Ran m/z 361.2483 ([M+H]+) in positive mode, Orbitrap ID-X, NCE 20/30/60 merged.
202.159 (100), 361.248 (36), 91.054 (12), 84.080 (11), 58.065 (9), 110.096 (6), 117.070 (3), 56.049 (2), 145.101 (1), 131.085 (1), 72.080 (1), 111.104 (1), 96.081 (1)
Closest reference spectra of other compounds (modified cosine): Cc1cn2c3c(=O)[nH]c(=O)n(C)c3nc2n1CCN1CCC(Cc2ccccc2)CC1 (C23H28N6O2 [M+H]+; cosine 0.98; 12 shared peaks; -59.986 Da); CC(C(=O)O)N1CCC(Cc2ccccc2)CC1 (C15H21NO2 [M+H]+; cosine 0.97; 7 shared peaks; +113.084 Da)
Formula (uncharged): C21H32N2O3
Characteristic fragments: 91.054 = benzyl/tropylium; 84.080 = tetrahydropyridinium (piperidine type)
Proposed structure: c1ccccc1CC1CCN(C(C)C(=O)NC(C(=O)O)C(C)CC)CC1
